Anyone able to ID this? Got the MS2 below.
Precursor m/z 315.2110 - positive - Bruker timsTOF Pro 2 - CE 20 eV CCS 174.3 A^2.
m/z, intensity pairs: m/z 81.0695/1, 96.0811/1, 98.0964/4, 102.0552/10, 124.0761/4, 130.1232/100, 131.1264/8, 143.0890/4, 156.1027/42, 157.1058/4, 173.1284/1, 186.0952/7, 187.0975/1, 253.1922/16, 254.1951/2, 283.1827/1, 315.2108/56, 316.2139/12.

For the [M+H]+ case the neutral comes to 315.2110 - 1.0073 = 314.2037 Da.
Q: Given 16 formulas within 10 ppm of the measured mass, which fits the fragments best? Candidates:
C11H25F3N6O -1.5 ppm, 47%
C16H30N2O2S +2.9 ppm, 86%
C13H28F2N2O4 +6.4 ppm, 46%
C9H27FN8OS +7.9 ppm, 76%
C13H26N6O3 -9.3 ppm, 73%
C16H30N2O2S is favoured by the fragmentation data (+2.9 ppm; RDBE 3).
Taking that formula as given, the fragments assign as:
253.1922 C14H25N2O2+, loss of C2H6S
186.0952 C9H16NOS+, loss of C7H15NO
156.1027 C8H14NO2+, loss of C8H17NS
143.0890 C8H15S+, loss of C8H16N2O2
130.1232 C7H16NO+, loss of C9H15NOS
124.0761 C7H10NO+, loss of C9H21NOS
98.0964 C6H12N+, loss of C10H19NO2S
Substructures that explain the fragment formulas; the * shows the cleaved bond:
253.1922 *C1CCCC(NC(=O)N2CCCC(COC)C2)C1
186.0952 *C(=O)NC1CCCC(SCC)C1
156.1027 *C(=O)N1CCCC(COC)C1
143.0890 *C1CCCC(SCC)C1
We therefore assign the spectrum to CCSC1CCCC(NC(=O)N2CCCC(COC)C2)C1, a compound of formula C16H30N2O2S.
